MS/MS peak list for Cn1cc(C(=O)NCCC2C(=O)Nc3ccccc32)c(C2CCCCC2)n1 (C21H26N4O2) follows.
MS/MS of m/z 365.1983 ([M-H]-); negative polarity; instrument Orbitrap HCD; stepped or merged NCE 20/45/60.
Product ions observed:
41.998 : 32
158.061 : 30
206.130 : 7
365.198 : 100
